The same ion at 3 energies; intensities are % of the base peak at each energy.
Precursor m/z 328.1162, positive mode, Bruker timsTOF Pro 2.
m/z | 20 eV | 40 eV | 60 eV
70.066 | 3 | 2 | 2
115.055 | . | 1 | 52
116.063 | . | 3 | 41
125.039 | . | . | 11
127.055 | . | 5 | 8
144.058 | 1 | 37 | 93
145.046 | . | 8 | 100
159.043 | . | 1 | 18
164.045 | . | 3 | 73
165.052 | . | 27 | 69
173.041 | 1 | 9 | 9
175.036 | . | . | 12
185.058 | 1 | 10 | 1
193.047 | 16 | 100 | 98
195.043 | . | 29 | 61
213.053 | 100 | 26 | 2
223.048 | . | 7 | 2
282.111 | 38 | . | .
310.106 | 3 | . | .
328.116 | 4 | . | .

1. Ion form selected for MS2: [M+H]+
2. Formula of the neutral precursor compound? C16H16F3NO3
3. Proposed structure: O=C(NC1(C(=O)O)CCC1)C1CC1c1ccccc1C(F)(F)F
